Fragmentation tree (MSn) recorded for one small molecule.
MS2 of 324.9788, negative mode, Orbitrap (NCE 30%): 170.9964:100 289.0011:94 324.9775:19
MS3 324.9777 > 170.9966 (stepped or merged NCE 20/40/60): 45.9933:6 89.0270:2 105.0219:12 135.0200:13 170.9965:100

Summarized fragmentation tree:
C13H7Cl2N2O4- -(C7H3ClO2)-> C6H4ClN2O2-
The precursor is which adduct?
[M-H]-
Which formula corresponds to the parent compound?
C13H8Cl2N2O4
How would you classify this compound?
Benzenoids > Benzene and substituted derivatives > Anilides
Top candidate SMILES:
O=C(Nc1ccc([N+](=O)[O-])cc1Cl)c1cc(Cl)ccc1O
Give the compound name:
niclosamide
